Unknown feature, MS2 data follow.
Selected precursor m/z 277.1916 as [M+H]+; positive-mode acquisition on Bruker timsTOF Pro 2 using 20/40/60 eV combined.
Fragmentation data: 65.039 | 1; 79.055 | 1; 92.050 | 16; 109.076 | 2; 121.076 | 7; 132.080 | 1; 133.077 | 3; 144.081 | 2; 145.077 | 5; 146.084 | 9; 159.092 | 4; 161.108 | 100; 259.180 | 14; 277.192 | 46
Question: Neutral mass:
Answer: 276.1838
Question: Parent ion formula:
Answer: C16H25N2O2+
Question: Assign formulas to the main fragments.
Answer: 259.180 C16H23N2O+, 161.108 C10H13N2+, 146.084 C9H10N2+, 121.076 C7H9N2+, 92.050 C6H6N+
Question: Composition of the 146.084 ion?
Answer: C9H10N2+
Question: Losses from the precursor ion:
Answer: H2O (water) to 259.180
Question: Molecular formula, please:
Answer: C16H24N2O2
Question: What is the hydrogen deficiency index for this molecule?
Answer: 6
Question: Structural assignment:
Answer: Cc1ccnc(N2CCCC2C2COCCC2(C)O)c1
